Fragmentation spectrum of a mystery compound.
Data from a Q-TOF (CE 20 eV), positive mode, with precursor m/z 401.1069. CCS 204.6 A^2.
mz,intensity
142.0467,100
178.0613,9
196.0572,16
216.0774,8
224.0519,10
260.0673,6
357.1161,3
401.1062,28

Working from [M+H]+: M = 401.1069 - 1.0073 = 400.0996 Da.
Formula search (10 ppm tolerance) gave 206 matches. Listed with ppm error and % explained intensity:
C16H15F3N4O5 +0.4 ppm, 100%
C22H16N4O2S +0.6 ppm, 100%
C14H12N10O5 +1.0 ppm, 100%
C19H14F2N4O4 +3.3 ppm, 100%
C14H12N10O5 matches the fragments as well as C19H14F2N4O4; still, the formula is C19H14F2N4O4 (+3.3 ppm, RDBE 14).
So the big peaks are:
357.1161 C18H15F2N4O2+, loss of CO2
260.0673 C12H10N3O4+, loss of C7H5F2N
224.0519 C11H8F2NO2+, loss of C8H7N3O2
196.0572 C10H8F2NO+, loss of C9H7N3O3
178.0613 C8H8N3O2+, loss of C11H7F2NO2
142.0467 C7H6F2N+, loss of C12H9N3O4
Cleavage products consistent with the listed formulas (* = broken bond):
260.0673 *C(=O)CC(*)C(=O)Nc1ccc(-c2noc(=O)[nH]2)cc1
224.0519 *C(=O)C1CC(=O)N(c2ccc(F)cc2F)C1
196.0572 *C1CC(=O)N(c2ccc(F)cc2F)C1
178.0613 *Nc1ccc(-c2noc(=O)[nH]2)cc1
The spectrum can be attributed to 1-(2,4-difluorophenyl)-5-oxo-N-[4-(5-oxo-4,5-dihydro-1,2,4-oxadiazol-3-yl)phenyl]pyrrolidine-3-carboxamide, C19H14F2N4O4, O=C(Nc1ccc(-c2noc(=O)[nH]2)cc1)C1CC(=O)N(c2ccc(F)cc2F)C1.
